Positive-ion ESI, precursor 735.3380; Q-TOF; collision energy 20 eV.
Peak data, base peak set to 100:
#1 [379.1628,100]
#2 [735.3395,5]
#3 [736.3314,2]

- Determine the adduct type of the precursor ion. [2M+Na]+
- Computed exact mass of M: 356.1736
- Suggest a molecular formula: C20H24N2O4
- Which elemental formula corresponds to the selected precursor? C40H48N4NaO8+
